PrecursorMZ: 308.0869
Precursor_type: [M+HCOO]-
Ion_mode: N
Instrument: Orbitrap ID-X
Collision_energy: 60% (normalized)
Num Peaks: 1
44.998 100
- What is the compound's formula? C10H12F3N3O2
- Proposed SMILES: c1cc(C(F)(F)F)nn1CC(=O)N1CC(CO)C1
